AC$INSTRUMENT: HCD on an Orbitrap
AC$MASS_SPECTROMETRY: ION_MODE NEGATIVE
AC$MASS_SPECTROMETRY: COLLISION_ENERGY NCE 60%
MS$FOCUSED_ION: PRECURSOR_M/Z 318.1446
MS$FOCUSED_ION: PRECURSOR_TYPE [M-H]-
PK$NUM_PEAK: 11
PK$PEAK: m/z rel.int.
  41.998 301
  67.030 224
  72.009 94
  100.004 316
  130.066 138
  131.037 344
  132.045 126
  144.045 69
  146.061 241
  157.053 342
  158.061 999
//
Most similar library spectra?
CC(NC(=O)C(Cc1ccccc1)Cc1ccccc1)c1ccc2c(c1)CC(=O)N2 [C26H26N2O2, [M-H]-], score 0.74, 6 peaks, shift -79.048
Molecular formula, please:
C16H21N3O4
Fragment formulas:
158.061 C10H8NO-; 157.053 C10H7NO-; 131.037 C8H5NO-; 100.004 C3H2NO3-; 41.998 CNO-
Q: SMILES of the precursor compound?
c12cc(O)ccc1[nH]cc2CC(NC(=O)N(C)C(C)C)C(=O)O
